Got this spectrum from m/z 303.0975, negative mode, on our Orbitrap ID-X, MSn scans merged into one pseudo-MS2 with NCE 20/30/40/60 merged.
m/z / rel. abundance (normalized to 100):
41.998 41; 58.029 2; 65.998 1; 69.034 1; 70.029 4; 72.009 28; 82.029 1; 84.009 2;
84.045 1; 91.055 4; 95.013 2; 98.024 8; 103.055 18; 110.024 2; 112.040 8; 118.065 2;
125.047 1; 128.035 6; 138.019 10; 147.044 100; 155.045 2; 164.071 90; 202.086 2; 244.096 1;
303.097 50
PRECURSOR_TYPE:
[M-H]-
What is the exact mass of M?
304.1059
MolecularFormula:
C15H16N2O5
Interpreted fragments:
164.071 C9H10NO2-; 147.044 C9H7O2-; 103.055 C8H7-; 72.009 C2H2NO2-; 41.998 CNO-
Motif-indicating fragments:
41.998 = cyanate
Molecule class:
Organic acids and derivatives / Carboxylic acids and derivatives
Q: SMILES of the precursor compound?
O=C(CCc1cc(=O)[nH]o1)NC(Cc1ccccc1)C(=O)O
Which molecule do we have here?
(2S)-2-[3-(3-hydroxy-1,2-oxazol-5-yl)propanoylamino]-3-phenylpropanoic acid
